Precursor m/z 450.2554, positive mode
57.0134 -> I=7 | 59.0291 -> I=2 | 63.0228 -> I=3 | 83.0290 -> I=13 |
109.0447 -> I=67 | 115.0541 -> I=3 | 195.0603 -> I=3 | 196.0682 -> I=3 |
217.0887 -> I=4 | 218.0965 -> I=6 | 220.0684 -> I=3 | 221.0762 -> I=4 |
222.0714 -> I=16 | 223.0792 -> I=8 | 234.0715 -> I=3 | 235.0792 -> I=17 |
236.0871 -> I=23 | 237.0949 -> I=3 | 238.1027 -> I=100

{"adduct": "[M+H]+", "formula": "C27H32FN3O2", "diagnostic_ions": "109.0447 = fluorobenzyl", "smiles": "c1ccc2cc(CN3CCC(C(=O)NCC4CCCO4)CC3)n(Cc3ccc(F)cc3)c2c1", "name": "1-({1-[(4-FLUOROPHENYL)METHYL]-1H-INDOL-2-YL}METHYL)-N-[(OXOLAN-2-YL)METHYL]PIPERIDINE-4-CARBOXAMIDE", "instrument": "Orbitrap ID-X, MSn scans merged into one pseudo-MS2", "collision_energy": "NCE 20/30/40/60 merged"}
